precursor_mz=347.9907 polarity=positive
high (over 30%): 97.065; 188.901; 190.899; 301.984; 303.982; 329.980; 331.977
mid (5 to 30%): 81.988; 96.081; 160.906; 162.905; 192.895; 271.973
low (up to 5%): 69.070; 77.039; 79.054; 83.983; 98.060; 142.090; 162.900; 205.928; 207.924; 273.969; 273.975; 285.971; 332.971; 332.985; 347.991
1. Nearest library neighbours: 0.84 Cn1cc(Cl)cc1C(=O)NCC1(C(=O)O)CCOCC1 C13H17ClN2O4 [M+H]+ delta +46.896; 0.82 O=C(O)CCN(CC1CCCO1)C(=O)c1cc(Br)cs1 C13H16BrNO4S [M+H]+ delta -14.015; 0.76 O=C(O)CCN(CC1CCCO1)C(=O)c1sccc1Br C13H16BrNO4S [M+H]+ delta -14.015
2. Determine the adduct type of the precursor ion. [M+H]+
3. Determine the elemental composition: C12H14BrNO4S
4. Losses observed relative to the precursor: H2O (water) to 329.980; CH2O2 (formic acid (or H2O + CO)) to 301.984
5. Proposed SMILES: O=C(NCC1(C(=O)O)CCOCC1)c1csc(Br)c1
6. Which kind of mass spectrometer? Bruker timsTOF Pro 2
7. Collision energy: stepped 20/40/60 eV
8. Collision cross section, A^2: 168.5
